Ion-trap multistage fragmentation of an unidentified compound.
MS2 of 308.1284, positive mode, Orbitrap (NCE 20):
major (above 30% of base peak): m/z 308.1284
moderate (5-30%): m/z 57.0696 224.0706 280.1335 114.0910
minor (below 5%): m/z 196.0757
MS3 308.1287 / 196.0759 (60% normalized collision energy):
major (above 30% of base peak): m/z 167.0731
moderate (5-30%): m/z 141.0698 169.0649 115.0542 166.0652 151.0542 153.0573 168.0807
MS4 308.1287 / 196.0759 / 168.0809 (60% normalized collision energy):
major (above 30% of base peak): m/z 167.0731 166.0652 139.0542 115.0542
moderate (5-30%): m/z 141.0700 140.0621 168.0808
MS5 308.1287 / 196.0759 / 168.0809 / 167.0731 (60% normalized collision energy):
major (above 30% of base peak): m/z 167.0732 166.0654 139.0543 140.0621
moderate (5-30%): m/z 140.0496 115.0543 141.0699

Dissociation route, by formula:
C19H18NO3+, minus C6H8O2 gives C13H10NO+, minus CO gives C12H10N+, minus H gives C12H9N+
1. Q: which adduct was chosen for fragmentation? [M+H]+
2. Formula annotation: C19H17NO3
3. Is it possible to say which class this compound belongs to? Benzenoids > Phenanthrenes and derivatives > Phenanthraquinones
4. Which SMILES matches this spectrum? CC(C)(C)C(=O)Nc1ccc2c(c1)C(=O)C(=O)c1ccccc1-2
